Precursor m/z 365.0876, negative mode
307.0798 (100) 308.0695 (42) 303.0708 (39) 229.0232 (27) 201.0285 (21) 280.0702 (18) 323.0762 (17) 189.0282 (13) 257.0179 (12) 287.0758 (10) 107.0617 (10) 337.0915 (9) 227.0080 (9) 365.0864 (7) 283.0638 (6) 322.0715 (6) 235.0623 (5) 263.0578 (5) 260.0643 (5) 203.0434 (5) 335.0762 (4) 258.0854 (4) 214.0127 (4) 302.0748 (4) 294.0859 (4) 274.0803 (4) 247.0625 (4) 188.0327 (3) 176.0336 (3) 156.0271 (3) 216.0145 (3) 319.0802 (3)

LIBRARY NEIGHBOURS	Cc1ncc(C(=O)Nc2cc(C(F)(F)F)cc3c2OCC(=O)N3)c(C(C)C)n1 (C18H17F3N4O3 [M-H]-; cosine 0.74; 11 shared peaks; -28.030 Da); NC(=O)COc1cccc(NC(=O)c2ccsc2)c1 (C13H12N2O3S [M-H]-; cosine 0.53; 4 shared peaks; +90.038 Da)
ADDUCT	[M-H]-
FORMULA	C16H13F3N4O3
SMILES	FC(F)(F)c1cc2c(c(NC(=O)c3cnc(C)nc3C)c1)OCC(=O)N2
NAME	2,4-dimethyl-N-[3-oxo-6-(trifluoromethyl)-3,4-dihydro-2H-1,4-benzoxazin-8-yl]pyrimidine-5-carboxamide
INSTRUMENT	Bruker timsTOF Pro 2
COLLISION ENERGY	40 eV
CCS	180.8
